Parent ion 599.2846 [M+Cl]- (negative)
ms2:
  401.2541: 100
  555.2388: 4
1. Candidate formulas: C20H47F2N8O4PS (+0.9 ppm), C28H44N4O8 (-1.3 ppm), C27H52Cl2F2O5 (-1.4 ppm), C22H45F4N6O4P (-4.3 ppm), C23H45ClF4N6O3 (-4.6 ppm); 139 CHNOPSFCl formulas within 5 ppm
2. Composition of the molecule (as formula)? C28H44N4O8
3. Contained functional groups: amide, alcohol, secondary amine, glycoside, benzene ring, pyrazole
4. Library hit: Mizagliflozin
5. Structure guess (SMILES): Cc1cc(OCCCNCC(C)(C)C(N)=O)ccc1Cc1c(OC2OC(CO)C(O)C(O)C2O)n[nH]c1C(C)C
6. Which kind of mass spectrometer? Orbitrap ID-X
7. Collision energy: 30% (normalized)
